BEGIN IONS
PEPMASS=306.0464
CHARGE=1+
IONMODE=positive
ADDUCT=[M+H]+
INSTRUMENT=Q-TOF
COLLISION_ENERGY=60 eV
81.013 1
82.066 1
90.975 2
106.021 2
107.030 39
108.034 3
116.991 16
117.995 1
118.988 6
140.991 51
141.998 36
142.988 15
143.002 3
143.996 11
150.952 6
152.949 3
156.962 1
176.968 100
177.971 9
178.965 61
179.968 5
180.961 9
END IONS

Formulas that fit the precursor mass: C13H14Cl2FNO2 (+1.8 ppm), C8H13F2NO7S (+3.4 ppm), C8H17Cl2N3O3S (+7.7 ppm); 60 CHNOPSFCl formulas within 10 ppm. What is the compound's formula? C13H14Cl2FNO2. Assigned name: 1-[(2,3-dichloro-4-fluorophenyl)methyl]piperidine-2-carboxylic acid. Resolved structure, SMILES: C1CCCC(C(=O)O)N1Cc1ccc(F)c(Cl)c1Cl.
